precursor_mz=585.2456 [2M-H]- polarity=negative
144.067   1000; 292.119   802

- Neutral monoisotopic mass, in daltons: 293.1263
- MolecularFormula: C15H19NO5
- Annotated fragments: 292.119 C15H18NO5-; 144.067 C6H10NO3-
- Calculate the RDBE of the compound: 7
- Assigned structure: COc1ccccc1CC(=O)N1CCOCC1CC(=O)O
- MS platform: Bruker timsTOF Pro 2
- CE: stepped 20/40/60 eV
- CCS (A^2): 234.4
